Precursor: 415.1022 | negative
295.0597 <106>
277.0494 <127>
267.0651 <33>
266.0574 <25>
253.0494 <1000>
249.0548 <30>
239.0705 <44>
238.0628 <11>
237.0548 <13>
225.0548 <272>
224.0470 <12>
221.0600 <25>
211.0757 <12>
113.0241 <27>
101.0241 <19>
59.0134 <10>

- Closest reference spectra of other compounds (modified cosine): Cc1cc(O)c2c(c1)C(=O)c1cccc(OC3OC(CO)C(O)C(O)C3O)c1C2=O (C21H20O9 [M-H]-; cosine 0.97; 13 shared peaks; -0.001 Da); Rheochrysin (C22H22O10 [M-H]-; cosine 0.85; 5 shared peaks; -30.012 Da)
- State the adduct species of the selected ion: [M-H]-
- Possible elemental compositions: C10H22ClFN10OS2 (+0.7 ppm), C21H19F2N2O3P (-1.6 ppm), C15H27ClFN2O4PS (-1.7 ppm), C21H20O9 (-3.0 ppm), C20H27Cl2O3P (+4.8 ppm); 116 CHNOPSFCl formulas within 5 ppm
- Which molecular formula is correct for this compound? C21H20O9
- Deduce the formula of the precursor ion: C21H19O9-
- Determine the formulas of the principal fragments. 295.0597 C17H11O5-; 277.0494 C17H9O4-; 267.0651 C16H11O4-; 253.0494 C15H9O4-; 249.0548 C16H9O3-; 239.0705 C15H11O3-; 225.0548 C14H9O3-
- Do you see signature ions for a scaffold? 113.0241 = hexuronic-acid or hexose ring fragment
- Biosynthetic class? Polyketides / Polycyclic aromatic polyketides
- Enter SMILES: Cc1cc(OC2OC(CO)C(O)C(O)C2O)c2c(c1)C(=O)c1cccc(O)c1C2=O
- Identified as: Chrysophanein
- Occurs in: Picramnia latifolia
- Instrument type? Orbitrap ID-X
- Collision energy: merged NCE 15/20/60
